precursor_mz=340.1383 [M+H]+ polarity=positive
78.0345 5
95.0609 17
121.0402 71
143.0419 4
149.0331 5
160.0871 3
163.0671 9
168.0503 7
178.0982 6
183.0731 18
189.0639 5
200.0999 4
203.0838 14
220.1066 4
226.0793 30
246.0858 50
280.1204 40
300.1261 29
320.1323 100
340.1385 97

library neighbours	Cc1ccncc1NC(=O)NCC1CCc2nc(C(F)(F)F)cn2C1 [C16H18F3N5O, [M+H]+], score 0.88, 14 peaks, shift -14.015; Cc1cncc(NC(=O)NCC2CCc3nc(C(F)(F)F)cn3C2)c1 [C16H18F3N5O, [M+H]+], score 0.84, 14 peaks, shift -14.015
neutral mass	339.1307
candidate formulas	C15H16F3N5O (+1.0 ppm), C13H21F3N3O2P (-3.9 ppm), C10H19F2N7O2S (+6.3 ppm); 51 CHNOPSFCl formulas within 10 ppm
formula	C15H16F3N5O
rdbe	9
groups	urea, pyridine, imidazole, trifluoromethyl
smiles	O=C(NCC1CCc2nc(C(F)(F)F)cn2C1)Nc1cccnc1
instrument	Bruker timsTOF Pro 2
collision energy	stepped 20/40/60 eV
ccs	170.7
